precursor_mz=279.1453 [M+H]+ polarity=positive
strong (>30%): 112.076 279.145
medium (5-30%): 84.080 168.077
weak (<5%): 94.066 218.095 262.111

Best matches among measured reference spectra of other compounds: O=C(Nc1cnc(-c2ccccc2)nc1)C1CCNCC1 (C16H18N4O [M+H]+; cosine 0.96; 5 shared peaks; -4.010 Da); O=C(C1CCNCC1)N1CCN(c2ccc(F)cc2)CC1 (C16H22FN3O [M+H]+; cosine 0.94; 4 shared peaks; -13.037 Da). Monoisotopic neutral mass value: 278.1379. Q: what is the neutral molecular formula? C13H18N4O3. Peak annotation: 168.077 C7H10N3O2+; 112.076 C6H10NO+; 84.080 C5H10N+. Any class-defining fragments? 84.080 = tetrahydropyridinium (piperidine type). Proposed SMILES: COc1ncc(NC(=O)C2CCNCC2)cc1C(N)=O. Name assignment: 2-methoxy-5-(piperidine-4-amido)pyridine-3-carboxamide. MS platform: Bruker timsTOF Pro 2. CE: 20 eV. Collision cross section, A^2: 172.4.
